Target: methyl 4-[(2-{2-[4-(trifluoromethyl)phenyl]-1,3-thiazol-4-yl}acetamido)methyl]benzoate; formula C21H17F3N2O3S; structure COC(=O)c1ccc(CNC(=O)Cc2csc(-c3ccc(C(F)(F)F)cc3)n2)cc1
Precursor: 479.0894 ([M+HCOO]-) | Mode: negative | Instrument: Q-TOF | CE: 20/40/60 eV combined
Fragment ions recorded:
70.9970 (Intensität 15)
190.0514 (Intensität 7)
242.0257 (Intensität 16)
390.0774 (Intensität 3)
433.0848 (Intensität 100)
Collision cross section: 212.7
